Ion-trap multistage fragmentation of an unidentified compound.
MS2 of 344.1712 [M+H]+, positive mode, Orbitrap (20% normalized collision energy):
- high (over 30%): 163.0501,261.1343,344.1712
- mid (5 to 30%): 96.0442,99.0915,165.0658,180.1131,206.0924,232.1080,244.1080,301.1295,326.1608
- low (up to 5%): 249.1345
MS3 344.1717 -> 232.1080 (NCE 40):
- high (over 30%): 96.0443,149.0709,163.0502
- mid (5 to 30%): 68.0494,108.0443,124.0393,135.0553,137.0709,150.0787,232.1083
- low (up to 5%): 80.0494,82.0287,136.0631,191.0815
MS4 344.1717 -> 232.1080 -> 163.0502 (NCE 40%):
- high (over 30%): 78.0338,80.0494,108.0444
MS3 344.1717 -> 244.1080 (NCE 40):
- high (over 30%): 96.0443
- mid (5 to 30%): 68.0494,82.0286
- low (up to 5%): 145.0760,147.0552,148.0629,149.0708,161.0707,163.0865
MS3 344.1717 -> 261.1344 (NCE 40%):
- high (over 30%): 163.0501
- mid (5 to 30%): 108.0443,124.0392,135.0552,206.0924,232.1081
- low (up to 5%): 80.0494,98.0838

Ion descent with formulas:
C17H22N5O3+ -(C5H8N2O)-> C12H14N3O2+ -(C4H7N)-> C8H7N2O2+
C17H22N5O3+ -(C4H8N2O)-> C13H14N3O2+
C17H22N5O3+ -(C4H5NO)-> C13H17N4O2+
Question: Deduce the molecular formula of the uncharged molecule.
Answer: C17H21N5O3
Question: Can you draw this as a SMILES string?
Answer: CNC(=O)c1ccc(C(=O)N2CCN(Cc3cc(C)no3)CC2)cn1
